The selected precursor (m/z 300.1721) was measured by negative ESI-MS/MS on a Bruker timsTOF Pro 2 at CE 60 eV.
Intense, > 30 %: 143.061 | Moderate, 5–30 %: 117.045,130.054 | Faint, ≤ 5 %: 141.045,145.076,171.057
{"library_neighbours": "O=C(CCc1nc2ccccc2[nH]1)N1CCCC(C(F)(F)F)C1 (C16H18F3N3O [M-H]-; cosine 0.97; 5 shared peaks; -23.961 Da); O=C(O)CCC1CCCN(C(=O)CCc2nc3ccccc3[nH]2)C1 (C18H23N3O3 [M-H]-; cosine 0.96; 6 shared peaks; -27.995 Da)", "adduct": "[M-H]-", "neutral_mass": "301.1790", "candidate_formulas": "C9H25ClFN7O (+0.2 ppm), C17H23N3O2 (+1.2 ppm), C15H28NO3P (-4.3 ppm), C11H25F2N3O4 (-6.4 ppm), C15H22F3N3 (+9.3 ppm); 14 CHNOPSFCl formulas within 10 ppm", "formula": "C17H23N3O2", "precursor_ion": "C17H22N3O2-", "fragments": "143.061 C9H7N2-; 130.054 C8H6N2-; 117.045 C7H5N2-", "smiles": "O=C(CCc1nc2ccccc2[nH]1)N1CCCCCC1CO"}
